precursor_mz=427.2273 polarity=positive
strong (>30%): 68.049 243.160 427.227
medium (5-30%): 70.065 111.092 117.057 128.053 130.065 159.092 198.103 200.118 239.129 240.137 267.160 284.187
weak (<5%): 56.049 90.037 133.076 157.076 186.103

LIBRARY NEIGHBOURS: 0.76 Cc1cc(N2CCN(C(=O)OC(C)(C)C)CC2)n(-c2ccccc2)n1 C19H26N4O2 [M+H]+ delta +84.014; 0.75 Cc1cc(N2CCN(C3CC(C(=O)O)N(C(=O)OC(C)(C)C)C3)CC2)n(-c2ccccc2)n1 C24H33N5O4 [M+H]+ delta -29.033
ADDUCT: [M+H]+
FORMULA: C22H30N6OS
SMILES: Cc1cc(N2CCN(C3CNC(C(=O)N4CCSC4)C3)CC2)n(-c2ccccc2)n1
NAME: Teneligliptin
INSTRUMENT: Orbitrap ID-X, MSn scans merged into one pseudo-MS2
COLLISION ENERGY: NCE 20/40/45/60 merged
